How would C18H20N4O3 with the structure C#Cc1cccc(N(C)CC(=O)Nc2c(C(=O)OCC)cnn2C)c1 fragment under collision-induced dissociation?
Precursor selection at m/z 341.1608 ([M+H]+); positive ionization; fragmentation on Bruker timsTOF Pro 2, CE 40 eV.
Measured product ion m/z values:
- 115.055 | 3,
- 129.059 | 4,
- 130.066 | 6,
- 131.073 | 15,
- 144.081 | 100
Collision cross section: 183.2
